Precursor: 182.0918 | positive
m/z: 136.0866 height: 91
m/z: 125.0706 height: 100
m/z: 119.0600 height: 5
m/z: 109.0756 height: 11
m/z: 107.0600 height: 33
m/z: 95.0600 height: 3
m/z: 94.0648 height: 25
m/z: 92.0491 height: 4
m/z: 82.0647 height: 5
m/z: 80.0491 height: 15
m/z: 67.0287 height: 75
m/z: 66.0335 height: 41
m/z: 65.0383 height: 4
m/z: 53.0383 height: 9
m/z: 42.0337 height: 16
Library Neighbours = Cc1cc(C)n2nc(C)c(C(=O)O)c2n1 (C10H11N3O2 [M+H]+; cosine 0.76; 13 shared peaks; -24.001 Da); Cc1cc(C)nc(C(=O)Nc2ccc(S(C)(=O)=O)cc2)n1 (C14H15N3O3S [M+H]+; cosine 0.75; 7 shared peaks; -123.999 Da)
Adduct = [M+H]+
Formula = C8H11N3O2
Fragments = 136.0866 C7H10N3+; 107.0600 C6H7N2+; 42.0337 C2H4N+
Smiles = Cc1cc(C)nc(NCC(=O)O)n1
Instrument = Orbitrap ID-X
Collision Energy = 60% (normalized)
